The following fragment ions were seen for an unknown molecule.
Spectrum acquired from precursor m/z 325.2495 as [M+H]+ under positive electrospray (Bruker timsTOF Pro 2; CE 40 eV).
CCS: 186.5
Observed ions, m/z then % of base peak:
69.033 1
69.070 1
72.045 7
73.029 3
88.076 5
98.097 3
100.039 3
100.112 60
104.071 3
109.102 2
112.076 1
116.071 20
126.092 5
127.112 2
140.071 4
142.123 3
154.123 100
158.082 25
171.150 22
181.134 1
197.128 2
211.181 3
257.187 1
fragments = 158.082 C7H12NO3+, 154.123 C9H16NO+, 100.112 C6H14N+
formula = C18H32N2O3
rdbe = 4
groups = amide
smiles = CCC(OC1CCCC1)C(=O)NCCC(=O)N1CCCCCC1
